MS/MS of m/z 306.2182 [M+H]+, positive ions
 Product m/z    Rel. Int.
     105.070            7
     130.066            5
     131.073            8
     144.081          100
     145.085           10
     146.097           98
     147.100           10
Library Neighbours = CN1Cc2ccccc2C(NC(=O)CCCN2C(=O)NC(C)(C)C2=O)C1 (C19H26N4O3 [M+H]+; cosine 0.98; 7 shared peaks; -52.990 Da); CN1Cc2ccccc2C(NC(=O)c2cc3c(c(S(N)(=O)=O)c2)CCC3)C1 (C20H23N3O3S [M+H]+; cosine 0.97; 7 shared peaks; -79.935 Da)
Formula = C17H27N3O2
Fragments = 146.097 C10H12N+, 144.081 C10H10N+, 131.073 C9H9N+
Rdbe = 6
Smiles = CCCC(CCO)NC(=O)NC1CN(C)Cc2ccccc21
Instrument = Bruker timsTOF Pro 2
Collision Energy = 40 eV
Ccs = 173.3
